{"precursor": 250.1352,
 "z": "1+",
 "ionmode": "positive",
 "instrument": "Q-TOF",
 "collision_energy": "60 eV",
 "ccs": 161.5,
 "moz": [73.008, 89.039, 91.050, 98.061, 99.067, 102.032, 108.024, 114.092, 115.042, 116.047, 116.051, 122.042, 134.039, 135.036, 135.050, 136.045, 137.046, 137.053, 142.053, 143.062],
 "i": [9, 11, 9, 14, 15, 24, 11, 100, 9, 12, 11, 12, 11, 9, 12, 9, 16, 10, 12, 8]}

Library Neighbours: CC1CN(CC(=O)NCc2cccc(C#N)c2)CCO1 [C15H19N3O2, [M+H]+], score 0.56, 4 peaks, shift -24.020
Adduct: [M+H]+
Neutral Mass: 249.1277
Formula: C13H16FN3O
Fragments: 114.092 C6H12NO+, 102.032 C7H4N+, 99.067 C5H9NO+
Smiles: CC(C)C(=O)NCCNc1ccc(C#N)cc1F
